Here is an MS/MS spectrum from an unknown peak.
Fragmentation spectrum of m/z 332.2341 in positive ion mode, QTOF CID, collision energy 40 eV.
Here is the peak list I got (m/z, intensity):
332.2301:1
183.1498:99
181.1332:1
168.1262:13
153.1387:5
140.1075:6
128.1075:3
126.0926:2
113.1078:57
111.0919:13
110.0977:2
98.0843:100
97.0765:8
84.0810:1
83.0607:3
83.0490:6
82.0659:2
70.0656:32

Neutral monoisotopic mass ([M+H]+): 332.2341 - 1.0073 = 331.2268 Da
Formula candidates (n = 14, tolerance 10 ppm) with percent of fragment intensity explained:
C16H30FN3O3 -0.9 ppm, 98%
C19H29N3O2 +2.6 ppm, 98%
C12H26FN9O +7.2 ppm, 98%
C16H33N3O2S -7.6 ppm, 98%
Fragment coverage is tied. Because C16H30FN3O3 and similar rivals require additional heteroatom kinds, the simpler C19H29N3O2 is chosen (+2.6 ppm; RDBE 7).
My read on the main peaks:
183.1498 C10H19N2O+, loss of C9H11NO
168.1262 C9H16N2O+, loss of C10H14NO
113.1078 C6H13N2+, loss of C13H17NO2
111.0919 C6H11N2+, loss of C13H19NO2
98.0843 C5H10N2+, loss of C14H20NO2
97.0765 C5H9N2+, loss of C14H21NO2
70.0656 C4H8N+, loss of C15H22N2O2
Here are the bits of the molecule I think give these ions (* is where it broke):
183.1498 *CN1CCN(CC2CCOC2)CC1
168.1262 *N1CCN(CC2CCOC2)CC1
113.1078 *CN1CCN(C*)CC1
111.0919 *CN1CCN(C*)CC1
Identification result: N-(2,4-dimethylphenyl)-2-{4-[(oxolan-3-yl)methyl]piperazin-1-yl}acetamide (C19H29N3O2) with SMILES Cc1ccc(NC(=O)CN2CCN(CC3CCOC3)CC2)c(C)c1.
